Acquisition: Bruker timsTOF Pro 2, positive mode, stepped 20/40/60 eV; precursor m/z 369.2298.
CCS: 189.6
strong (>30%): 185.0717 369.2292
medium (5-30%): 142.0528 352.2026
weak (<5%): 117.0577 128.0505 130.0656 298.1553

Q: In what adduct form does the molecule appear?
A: [M+H]+
Q: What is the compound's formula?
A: C21H28N4O2
Q: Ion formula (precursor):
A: C21H29N4O2+
Q: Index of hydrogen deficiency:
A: 10
Q: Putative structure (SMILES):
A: Cc1cn(-c2ccccc2)nc1C(=O)N1CCC(C2CC(N)CCO2)CC1
